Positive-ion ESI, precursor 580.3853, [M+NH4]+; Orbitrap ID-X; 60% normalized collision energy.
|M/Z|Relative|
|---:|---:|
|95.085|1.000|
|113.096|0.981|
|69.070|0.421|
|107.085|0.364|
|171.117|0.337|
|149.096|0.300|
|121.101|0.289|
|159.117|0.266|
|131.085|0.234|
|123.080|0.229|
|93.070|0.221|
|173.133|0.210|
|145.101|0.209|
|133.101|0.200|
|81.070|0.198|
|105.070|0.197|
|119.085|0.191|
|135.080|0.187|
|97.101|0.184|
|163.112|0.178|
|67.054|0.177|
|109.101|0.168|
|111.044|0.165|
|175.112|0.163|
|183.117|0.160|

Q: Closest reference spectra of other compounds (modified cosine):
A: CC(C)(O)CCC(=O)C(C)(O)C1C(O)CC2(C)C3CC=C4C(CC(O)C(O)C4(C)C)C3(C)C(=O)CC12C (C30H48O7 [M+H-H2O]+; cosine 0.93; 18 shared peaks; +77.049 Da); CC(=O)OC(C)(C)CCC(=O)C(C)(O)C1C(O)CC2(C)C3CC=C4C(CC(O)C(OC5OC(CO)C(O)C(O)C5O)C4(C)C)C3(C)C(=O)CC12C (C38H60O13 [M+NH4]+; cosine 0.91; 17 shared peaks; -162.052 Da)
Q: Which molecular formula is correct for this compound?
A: C32H50O8
Q: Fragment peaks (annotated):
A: 171.117 C13H15+, 159.117 C12H15+, 149.096 C10H13O+, 121.101 C9H13+, 113.096 C7H13O+, 107.085 C8H11+, 95.085 C7H11+, 69.070 C5H9+
Q: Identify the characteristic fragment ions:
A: 69.070 = prenyl cation
Q: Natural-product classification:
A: Terpenoids; Triterpenoids
Q: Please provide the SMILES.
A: CC(=O)OC(C)(C)CCC(=O)C(C)(O)C1C(O)CC2(C)C3CC=C4C(CC(O)C(O)C4(C)C)C3(C)C(=O)CC12C
Q: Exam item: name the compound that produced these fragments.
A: Cucurbitacin IIa
Q: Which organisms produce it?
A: Hemsleya pengxianensis, Hemsleya graciliflora and 1 more
